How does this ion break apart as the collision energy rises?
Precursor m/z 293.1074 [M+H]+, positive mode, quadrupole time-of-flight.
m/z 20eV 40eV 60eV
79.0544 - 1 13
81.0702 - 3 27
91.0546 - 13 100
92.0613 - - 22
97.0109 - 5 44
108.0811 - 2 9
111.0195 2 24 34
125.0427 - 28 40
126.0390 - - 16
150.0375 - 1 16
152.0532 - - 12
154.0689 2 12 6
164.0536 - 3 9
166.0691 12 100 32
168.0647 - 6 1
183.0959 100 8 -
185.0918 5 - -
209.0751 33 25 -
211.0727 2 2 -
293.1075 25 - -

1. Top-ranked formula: C13H16N4O2S
2. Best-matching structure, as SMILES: Cc1nc2c(s1)CCCC2CNC(=O)Nc1ccon1
